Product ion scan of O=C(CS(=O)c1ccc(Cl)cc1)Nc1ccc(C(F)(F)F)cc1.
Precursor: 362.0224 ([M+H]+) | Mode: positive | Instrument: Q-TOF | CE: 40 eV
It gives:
# abundant [>30%]
158.967 [C6H4ClOS+],202.048 [C9H7F3NO+]
# less abundant [5-30%]
91.055,108.003,130.972 [C5H4ClS+],140.044,142.972 [C6H4ClS+],160.050,161.046,192.009
# low abundance [<5%]
111.000 [C6H4Cl+],154.972 [C7H4ClS+]
CCS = 175.3
